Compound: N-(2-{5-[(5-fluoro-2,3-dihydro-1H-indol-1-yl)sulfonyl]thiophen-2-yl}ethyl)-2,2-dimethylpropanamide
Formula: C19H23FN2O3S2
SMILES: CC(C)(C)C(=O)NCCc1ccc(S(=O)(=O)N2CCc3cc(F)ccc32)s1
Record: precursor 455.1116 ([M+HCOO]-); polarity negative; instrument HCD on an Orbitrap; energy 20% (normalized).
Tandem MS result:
44.9979  100
296.0224  10 [C13H11FNO2S2-]
100.0766  6 [C5H10NO-]
274.0579  5 [C11H16NO3S2-]
409.1068  4 [C19H22FN2O3S2-]
